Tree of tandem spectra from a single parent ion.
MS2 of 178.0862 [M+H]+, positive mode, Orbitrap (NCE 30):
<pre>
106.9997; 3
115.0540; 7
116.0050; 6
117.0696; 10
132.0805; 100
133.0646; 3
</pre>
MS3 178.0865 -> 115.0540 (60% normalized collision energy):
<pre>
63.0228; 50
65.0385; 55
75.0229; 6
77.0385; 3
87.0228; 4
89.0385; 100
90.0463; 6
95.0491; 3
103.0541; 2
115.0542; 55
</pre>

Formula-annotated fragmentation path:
C10H12NO2+ -(CH5NO2)-> C9H7+
FORMULA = C10H11NO2
SMILES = C1(N)(C(=O)O)Cc2ccccc2C1
